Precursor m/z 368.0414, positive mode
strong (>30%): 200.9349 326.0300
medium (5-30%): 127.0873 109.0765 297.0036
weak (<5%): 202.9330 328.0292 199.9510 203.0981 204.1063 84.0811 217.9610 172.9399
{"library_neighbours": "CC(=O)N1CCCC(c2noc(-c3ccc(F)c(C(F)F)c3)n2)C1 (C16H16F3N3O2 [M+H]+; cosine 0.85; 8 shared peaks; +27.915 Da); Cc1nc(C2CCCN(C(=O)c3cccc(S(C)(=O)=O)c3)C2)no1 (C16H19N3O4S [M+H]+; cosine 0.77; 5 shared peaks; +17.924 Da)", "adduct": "[M+H]+", "formula": "C15H15BrFN3O2", "precursor_ion": "C15H16BrFN3O2+", "fragments": "326.0300 C13H14BrFN3O+, 297.0036 C12H11BrFN2O+, 109.0765 C6H9N2+", "rdbe": "9", "smiles": "CC(=O)N1CCCC(c2noc(-c3ccc(Br)cc3F)n2)C1", "instrument": "Bruker timsTOF Pro 2", "collision_energy": "40 eV", "ccs": "171.9"}
